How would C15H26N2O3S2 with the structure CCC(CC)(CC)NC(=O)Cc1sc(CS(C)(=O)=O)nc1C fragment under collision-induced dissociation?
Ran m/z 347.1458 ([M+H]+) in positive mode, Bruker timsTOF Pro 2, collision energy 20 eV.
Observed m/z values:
249.037 Th / 100, 347.147 Th / 83, 268.161 Th / 36, 126.038 Th / 27, 169.044 Th / 20, 170.051 Th / 17
